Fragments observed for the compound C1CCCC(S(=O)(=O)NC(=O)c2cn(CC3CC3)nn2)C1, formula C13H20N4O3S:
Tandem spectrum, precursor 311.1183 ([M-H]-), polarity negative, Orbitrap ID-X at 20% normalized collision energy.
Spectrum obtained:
(48.975,5) [HOS-]  (63.962,12) [O2S-]  (131.053,2) [C6H11OS-]  (145.979,3)  (147.048,74) [C6H11O2S-]  (162.059,45) [C6H12NO2S-]  (186.059,37)  (187.054,3)  (200.026,8)  (255.116,2)  (311.118,100) [C13H19N4O3S-]
